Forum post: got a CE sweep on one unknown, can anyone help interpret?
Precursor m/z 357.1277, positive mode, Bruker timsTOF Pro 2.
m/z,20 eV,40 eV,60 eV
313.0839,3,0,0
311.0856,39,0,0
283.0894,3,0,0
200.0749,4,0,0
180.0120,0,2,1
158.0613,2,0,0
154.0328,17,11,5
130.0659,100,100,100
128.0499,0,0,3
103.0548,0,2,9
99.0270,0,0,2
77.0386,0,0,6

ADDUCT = [M+H]+
FRAGMENTS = 311.0856 C17H15N2O2S+, 154.0328 C7H8NOS+, 130.0659 C9H8N+
FORMULA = C19H20N2O3S
SMILES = CCOC(=O)c1cc(CC)sc1NC(=O)Cc1c[nH]c2ccccc12
